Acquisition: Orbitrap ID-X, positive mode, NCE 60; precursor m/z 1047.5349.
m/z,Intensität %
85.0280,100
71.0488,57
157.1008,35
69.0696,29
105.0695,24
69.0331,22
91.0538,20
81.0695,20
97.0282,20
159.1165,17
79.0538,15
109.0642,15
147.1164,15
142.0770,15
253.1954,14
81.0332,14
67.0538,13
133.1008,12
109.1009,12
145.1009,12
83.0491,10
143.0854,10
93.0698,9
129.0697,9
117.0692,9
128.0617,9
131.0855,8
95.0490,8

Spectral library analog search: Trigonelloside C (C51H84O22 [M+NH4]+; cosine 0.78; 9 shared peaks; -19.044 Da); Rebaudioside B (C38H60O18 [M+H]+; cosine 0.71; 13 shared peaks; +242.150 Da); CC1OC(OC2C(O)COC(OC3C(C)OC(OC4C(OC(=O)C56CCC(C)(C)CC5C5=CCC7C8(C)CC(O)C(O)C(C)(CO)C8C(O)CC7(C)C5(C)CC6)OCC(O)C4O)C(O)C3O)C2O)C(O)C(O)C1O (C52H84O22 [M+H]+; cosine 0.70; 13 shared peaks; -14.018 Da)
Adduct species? [M+H-H2O]+
What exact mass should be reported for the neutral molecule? 1064.5403
Suggest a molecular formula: C51H84O23
Annotate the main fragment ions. 97.0282 C5H5O2+, 85.0280 C4H5O2+, 71.0488 C4H7O+, 69.0696 C5H9+, 69.0331 C4H5O+
Diagnostic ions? 69.0696 = prenyl cation
Unsaturation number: 10
Into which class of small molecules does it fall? Lipids and lipid-like molecules / Steroids and steroid derivatives
Key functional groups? alcohol, glycoside, steroid-type tetracycle
SMILES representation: C(C)(CCC1(O)OC2CC3C4CC=C5CC(OC6OC(CO)C(O)C(OC7OC(CO)C(O)C(O)C7O)C6OC6OC(C)C(O)C(O)C6O)CCC5(C)C4CCC3(C)C2C1C)COC1OC(CO)C(O)C(O)C1O
Compound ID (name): Protogracillin
Family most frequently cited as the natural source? Dioscoreaceae
